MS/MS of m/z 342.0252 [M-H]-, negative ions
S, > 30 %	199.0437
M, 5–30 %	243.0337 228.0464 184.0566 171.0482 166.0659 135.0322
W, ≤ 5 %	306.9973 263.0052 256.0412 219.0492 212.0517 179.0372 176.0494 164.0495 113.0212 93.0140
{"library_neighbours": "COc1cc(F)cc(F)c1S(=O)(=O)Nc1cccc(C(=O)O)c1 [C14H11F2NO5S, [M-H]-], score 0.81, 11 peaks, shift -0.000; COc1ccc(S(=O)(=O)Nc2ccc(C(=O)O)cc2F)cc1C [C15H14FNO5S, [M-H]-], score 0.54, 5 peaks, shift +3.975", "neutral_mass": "343.0326", "candidate_formulas": "C14H11F2NO5S (-0.4 ppm), C19H12Cl2FN (-1.8 ppm), C7H12Cl2FN9S (+8.0 ppm); 109 CHNOPSFCl formulas within 10 ppm", "formula": "C14H11F2NO5S", "groups": "carboxylic acid; methoxy; aniline nitrogen; sulfonamide; benzene ring; aryl fluoride", "smiles": "COc1cc(F)cc(F)c1S(=O)(=O)Nc1ccc(C(=O)O)cc1", "name": "4-(2,4-difluoro-6-methoxybenzenesulfonamido)benzoic acid", "instrument": "Bruker timsTOF Pro 2", "collision_energy": "40 eV", "ccs": "169.3"}
